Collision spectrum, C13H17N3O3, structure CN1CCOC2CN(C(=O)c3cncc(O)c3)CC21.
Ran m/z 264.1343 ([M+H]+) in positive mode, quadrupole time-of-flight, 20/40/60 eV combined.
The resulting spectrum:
mz,intensity,formula
76.0761,7,C3H10NO+
94.0294,97,C5H4NO+
122.0246,91,C6H4NO2+
124.0402,9,C6H6NO2+
189.0666,19,C10H9N2O2+
264.1347,100,C13H18N3O3+
CCS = 159.0
